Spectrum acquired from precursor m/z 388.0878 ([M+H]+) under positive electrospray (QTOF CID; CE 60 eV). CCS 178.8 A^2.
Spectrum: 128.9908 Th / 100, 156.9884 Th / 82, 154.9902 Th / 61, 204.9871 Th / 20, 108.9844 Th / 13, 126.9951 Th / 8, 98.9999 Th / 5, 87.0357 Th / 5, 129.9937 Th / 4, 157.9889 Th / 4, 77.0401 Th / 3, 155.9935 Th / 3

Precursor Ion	C16H17ClF2N3O4+
Formula	C16H16ClF2N3O4
Groups	amide; methoxy; benzene ring; pyrrolidine; aryl chloride
Smiles	COC1CC(c2nc(C)no2)N(C(=O)c2cc(Cl)ccc2OC(F)F)C1
